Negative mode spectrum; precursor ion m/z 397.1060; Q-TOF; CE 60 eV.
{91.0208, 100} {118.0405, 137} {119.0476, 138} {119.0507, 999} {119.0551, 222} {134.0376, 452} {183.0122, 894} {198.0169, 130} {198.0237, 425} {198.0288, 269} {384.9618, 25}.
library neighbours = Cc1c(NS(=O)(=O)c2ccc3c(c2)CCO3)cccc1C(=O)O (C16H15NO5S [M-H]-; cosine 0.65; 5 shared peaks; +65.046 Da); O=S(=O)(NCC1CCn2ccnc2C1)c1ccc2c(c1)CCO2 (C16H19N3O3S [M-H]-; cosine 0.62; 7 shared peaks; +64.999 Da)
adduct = [M+HCOO]-
candidate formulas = C16H17FN2O6 (+2.1 ppm), C19H16F4O2 (-2.4 ppm), C14H22FO7P (-2.6 ppm), C16H20N2O5S (-4.2 ppm), C13H17N6O4P (+8.3 ppm); 104 CHNOPSFCl formulas within 10 ppm
formula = C16H20N2O5S
fragments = 198.0237 C8H8NO3S-, 183.0122 C8H7O3S-, 134.0376 C8H6O2-, 119.0507 C8H7O-, 118.0405 C8H6O-
groups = amide; sulfonamide; benzene ring; pyrrolidine
smiles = NC(=O)C12CCOCC1CN(S(=O)(=O)c1cccc3c1OCC3)C2
name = (3aR,7aR)-2-(2,3-dihydro-1-benzofuran-7-sulfonyl)-octahydropyrano[3,4-c]pyrrole-7a-carboxamide
